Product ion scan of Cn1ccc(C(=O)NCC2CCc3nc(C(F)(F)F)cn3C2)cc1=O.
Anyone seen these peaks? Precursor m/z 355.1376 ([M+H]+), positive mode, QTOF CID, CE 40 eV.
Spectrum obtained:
M (5–30 %) | 295.118, 183.073, 163.067, 161.071, 203.080, 108.044, 287.130, 80.049, 260.083
S (> 30 %) | 315.126, 136.040
